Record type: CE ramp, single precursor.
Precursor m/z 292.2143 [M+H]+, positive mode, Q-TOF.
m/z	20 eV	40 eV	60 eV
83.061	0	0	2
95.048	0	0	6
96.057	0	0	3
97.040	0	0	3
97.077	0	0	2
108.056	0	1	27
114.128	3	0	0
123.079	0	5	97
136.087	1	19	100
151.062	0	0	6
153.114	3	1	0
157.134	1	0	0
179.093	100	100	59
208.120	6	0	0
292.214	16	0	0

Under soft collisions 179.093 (C8H11N4O+) leads; under hard collisions 136.087 (C7H10N3+) leads.
formula	C15H25N5O
smiles	CC1(C)CN(C(=O)NCCc2nnc3n2CCC3)C1(C)C
